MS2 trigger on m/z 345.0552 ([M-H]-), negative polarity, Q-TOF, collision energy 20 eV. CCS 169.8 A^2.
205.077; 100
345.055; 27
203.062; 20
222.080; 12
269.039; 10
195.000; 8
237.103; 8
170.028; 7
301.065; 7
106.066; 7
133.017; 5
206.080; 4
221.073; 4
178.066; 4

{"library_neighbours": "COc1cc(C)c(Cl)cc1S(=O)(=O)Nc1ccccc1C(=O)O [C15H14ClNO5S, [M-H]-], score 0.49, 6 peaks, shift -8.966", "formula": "C16H14N2O5S", "smiles": "COc1cc(C#N)ccc1S(=O)(=O)N(C)c1ccccc1C(=O)O"}
